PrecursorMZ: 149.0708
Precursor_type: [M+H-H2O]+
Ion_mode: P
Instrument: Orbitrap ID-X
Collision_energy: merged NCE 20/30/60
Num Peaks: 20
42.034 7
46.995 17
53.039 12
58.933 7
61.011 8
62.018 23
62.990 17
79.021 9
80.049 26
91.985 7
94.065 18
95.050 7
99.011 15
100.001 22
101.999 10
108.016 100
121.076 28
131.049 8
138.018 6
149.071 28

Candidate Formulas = C8H10N2O2 (-0.8 ppm)
Formula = C8H10N2O2
Precursor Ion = C8H9N2O+
Smiles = Cn1cc(C(=O)O)c(C2CC2)n1
